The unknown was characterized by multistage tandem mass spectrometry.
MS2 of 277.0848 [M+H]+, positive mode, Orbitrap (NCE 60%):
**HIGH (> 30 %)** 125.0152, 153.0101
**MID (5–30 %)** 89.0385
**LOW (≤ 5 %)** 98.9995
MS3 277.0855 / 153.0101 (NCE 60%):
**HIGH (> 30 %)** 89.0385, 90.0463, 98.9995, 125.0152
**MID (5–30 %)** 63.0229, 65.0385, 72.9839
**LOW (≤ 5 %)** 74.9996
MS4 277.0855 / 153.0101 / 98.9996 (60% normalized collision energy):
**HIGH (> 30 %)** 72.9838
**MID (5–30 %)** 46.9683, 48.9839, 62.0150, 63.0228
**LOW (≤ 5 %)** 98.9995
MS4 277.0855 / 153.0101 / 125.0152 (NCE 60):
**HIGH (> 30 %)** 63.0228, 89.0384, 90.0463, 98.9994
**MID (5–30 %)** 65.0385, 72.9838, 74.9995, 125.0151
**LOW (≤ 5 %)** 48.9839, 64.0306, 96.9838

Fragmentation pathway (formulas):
C13H14ClN4O+, minus C5H8N4 gives C8H6ClO+, minus C3H2O gives C5H4Cl+
C13H14ClN4O+, minus C5H8N4 gives C8H6ClO+, minus CO gives C7H6Cl+
- What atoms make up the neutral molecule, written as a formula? C13H13ClN4O
- Annotated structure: Cc1cccc(C(=O)N2CCn3cnnc3C2)c1Cl
